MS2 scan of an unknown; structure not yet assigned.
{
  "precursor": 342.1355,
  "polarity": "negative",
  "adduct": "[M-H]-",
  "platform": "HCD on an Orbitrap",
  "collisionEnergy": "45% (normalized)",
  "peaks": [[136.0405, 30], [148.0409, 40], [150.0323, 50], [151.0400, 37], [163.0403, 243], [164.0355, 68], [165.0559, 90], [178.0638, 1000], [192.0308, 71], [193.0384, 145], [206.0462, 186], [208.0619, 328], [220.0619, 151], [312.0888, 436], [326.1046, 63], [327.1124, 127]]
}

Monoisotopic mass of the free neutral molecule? 343.1420. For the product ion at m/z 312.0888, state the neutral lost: C2H6. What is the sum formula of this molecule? C19H21NO5. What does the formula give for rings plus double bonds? 10. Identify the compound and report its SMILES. COc1cc(C=CC(=O)NCCc2ccc(O)cc2)cc(OC)c1O. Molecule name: N-Trans-Sinapoyltyramine. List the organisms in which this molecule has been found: Raphanus sativus, Lindera glauca.
